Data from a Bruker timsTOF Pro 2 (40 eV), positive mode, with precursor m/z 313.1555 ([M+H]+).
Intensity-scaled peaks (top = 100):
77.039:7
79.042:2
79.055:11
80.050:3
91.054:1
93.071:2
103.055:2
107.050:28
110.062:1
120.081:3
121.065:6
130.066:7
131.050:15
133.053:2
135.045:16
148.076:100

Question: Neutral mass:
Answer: 312.1474
Question: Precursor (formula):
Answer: C18H21N2O3+
Question: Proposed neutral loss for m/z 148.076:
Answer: C9H11NO2
Question: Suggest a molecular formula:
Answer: C18H20N2O3
Question: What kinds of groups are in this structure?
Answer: amide; pyridine; furan
Question: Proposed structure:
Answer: CN(C(=O)c1ccoc1C1CC1)C1CCOC1c1cccnc1
